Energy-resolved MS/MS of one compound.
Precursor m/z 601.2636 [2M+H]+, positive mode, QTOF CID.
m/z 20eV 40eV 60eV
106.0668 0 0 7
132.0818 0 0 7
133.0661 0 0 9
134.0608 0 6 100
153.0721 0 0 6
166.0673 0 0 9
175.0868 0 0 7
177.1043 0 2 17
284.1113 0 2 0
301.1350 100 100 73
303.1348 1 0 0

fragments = 301.1350 C17H18FN2O2+
formula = C17H17FN2O2
smiles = NC(=O)c1cccc(CN2CCOc3cccc(F)c3C2)c1
